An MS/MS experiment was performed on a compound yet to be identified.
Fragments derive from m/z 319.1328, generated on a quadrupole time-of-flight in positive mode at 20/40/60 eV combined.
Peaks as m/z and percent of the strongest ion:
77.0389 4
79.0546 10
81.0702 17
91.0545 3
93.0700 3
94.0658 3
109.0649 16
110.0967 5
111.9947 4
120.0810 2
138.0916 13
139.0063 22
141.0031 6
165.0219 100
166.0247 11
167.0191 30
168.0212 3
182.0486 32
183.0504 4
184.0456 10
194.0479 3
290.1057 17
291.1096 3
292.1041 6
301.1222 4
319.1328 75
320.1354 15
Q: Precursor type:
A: [M+H]+
Q: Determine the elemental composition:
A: C16H19ClN4O
Q: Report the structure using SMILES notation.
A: O=C(NCc1cn2cc(Cl)ccc2n1)C1CC12CCNCC2
Q: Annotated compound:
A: N-({6-chloroimidazo[1,2-a]pyridin-2-yl}methyl)-6-azaspiro[2.5]octane-1-carboxamide
